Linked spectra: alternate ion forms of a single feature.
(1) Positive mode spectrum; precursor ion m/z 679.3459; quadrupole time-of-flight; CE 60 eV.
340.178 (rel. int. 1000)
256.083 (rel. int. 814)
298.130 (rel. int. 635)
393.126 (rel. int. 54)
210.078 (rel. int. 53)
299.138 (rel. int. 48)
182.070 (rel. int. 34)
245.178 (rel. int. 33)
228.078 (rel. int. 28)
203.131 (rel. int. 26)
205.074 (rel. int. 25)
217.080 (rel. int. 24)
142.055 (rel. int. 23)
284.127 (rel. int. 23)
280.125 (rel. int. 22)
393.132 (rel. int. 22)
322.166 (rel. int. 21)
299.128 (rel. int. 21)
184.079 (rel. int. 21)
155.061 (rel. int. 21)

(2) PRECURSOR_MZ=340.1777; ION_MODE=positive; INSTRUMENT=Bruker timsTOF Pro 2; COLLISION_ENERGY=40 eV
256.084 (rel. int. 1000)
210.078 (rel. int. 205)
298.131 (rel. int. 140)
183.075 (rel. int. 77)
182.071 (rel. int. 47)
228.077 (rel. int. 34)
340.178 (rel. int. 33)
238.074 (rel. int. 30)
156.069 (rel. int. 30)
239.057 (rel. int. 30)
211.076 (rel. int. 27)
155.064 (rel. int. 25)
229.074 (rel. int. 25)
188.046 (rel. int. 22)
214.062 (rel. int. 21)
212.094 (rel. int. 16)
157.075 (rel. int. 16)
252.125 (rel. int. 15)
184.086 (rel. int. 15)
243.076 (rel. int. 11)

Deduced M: 339.1693 from 679.3459 as [2M+H]+, 339.1704 from 340.1777 as [M+H]+.
FORMULA: C18H21N5O2
FRAGMENTS: from the [M+H]+ precursor, 298.131 C15H16N5O2+, 256.084 C12H10N5O2+, 228.077 C12H10N3O2+, 210.078 C11H8N5+, 182.071 C11H8N3+
SMILES: C(C)(C)n1ncc2c(C(=O)O)cc(C=Cc3ccnn3CCC)nc21
